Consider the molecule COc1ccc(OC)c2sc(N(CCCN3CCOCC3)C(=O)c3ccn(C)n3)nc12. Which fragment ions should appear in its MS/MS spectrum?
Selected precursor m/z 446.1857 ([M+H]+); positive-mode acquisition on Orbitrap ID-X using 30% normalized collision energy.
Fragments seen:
+++ [>30%]: 128.107 [C7H14NO+] 359.117 [C17H19N4O3S+]. ++ [5-30%]: 109.039 [C5H5N2O+] 251.085 [C12H15N2O2S+] 446.185 [C21H28N5O4S+]. + [<5%]: 126.091 [C7H12NO+].
